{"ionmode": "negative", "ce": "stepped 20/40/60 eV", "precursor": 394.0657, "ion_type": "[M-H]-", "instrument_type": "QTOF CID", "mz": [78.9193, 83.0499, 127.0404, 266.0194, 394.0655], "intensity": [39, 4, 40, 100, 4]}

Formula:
C18H22BrNO4
Structure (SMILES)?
c1cc2c(cc1Br)N(C(=O)CC(C)(C)C(=O)O)CC21CCOCC1
